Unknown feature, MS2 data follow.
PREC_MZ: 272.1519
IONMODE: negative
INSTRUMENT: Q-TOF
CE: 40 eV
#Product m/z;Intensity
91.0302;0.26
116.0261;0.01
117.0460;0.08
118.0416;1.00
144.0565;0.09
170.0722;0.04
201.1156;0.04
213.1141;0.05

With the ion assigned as [M-H]-, the free molecule has mass 272.1519 + 1.0073 = 273.1592.
10 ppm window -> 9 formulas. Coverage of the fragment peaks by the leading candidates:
C14H19N5O +0.8 ppm, 100%
C11H20FN5O2 -3.4 ppm, 23%
C12H24N3O2P -5.3 ppm, 22%
C14H19N5O explains the most fragment signal, so it is taken as the formula (+0.8 ppm, 8 rings plus double bonds).
Fragment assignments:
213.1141 C12H13N4-, loss of C2H5NO
144.0565 C8H6N3-, loss of C6H12N2O
118.0416 C6H4N3-, loss of C8H14N2O
117.0460 C7H5N2-, loss of C7H13N3O
91.0302 C5H3N2-, loss of C9H15N3O
Conclusion: 2-{4-[(5-cyanopyridin-2-yl)amino]piperidin-1-yl}-N-methylacetamide, C14H19N5O, CNC(=O)CN1CCC(Nc2ccc(C#N)cn2)CC1.
